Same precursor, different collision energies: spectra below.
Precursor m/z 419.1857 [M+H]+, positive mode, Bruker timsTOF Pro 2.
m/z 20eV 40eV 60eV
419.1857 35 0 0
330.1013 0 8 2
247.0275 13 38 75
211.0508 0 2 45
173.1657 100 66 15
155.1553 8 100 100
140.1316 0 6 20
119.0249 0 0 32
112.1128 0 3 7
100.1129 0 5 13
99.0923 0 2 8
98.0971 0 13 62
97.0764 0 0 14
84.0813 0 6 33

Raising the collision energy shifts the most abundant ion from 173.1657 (C9H21N2O+) to 155.1553 (C9H19N2+).
formula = C21H27ClN4O3
smiles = CC1CN(C(=O)Nc2ccnc(Oc3ccccc3Cl)c2)CCN1CC(C)(C)O
